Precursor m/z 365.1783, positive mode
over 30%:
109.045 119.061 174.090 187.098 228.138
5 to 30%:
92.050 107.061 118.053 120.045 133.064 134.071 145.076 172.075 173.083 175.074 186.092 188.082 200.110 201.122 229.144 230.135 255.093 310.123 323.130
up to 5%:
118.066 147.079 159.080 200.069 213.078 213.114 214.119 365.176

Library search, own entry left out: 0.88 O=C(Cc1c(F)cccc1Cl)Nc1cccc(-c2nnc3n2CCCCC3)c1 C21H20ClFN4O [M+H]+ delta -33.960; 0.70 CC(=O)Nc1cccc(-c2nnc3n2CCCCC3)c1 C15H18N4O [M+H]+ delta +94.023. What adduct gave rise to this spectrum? [M+H]+. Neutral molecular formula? C21H21FN4O. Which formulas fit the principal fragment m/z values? 323.130 C18H16FN4O+, 310.123 C17H15FN4O+, 229.144 C13H17N4+, 187.098 C10H11N4+, 134.071 C7H8N3+, 120.045 C7H6NO+, 119.061 C7H7N2+, 109.045 C7H6F+. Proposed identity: 2-(4-fluorophenyl)-N-(4-{5H,6H,7H,8H,9H-[1,2,4]triazolo[4,3-a]azepin-3-yl}phenyl)acetamide. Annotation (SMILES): O=C(Cc1ccc(F)cc1)Nc1ccc(-c2nnc3n2CCCCC3)cc1. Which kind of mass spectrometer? Bruker timsTOF Pro 2. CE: 60 eV. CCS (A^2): 197.7.
